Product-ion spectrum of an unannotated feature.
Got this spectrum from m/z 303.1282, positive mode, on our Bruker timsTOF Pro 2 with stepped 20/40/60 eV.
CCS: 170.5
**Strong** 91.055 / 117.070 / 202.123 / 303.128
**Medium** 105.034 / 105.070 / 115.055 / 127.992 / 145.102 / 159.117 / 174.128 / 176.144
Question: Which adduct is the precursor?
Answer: [M+H]+
Question: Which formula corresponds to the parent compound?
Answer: C15H18N4OS
Question: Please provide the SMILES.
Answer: CC1(C)CC(c2ccccc2)N(C(=O)Nc2cnns2)C1
